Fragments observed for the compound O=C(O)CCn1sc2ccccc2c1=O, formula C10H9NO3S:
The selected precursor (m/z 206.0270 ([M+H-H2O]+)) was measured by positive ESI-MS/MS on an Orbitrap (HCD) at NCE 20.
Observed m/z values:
206.0271:17 164.0166:14 152.0164:13 78.0133:2 55.0177:100
